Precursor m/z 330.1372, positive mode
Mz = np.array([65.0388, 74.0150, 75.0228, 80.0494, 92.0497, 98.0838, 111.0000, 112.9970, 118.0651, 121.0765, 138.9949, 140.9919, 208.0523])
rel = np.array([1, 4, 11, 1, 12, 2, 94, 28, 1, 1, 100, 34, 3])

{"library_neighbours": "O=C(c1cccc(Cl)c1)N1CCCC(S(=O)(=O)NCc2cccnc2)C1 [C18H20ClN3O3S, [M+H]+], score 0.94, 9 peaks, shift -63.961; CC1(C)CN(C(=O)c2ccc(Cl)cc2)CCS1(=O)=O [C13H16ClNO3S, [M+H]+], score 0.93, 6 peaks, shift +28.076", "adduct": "[M+H]+", "neutral_mass": "329.1295", "formula": "C18H20ClN3O", "fragments": "208.0523 C11H11ClNO+; 138.9949 C7H4ClO+; 111.0000 C6H4Cl+; 92.0497 C6H6N+; 75.0228 C6H3+; 74.0150 C6H2+", "smiles": "O=C(c1ccc(Cl)cc1)N1CCCN(Cc2ccccn2)CC1", "instrument": "Bruker timsTOF Pro 2", "collision_energy": "60 eV", "ccs": "176.5"}
